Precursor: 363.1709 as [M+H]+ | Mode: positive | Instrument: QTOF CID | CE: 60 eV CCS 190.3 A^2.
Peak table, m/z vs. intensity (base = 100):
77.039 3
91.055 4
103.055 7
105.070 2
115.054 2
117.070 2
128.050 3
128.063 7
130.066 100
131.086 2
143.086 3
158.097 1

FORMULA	C22H22N2O3
SMILES	C1(C(=O)O)(c2ccccc2)CCN(C(=O)Cc2c[nH]c3ccccc23)CC1
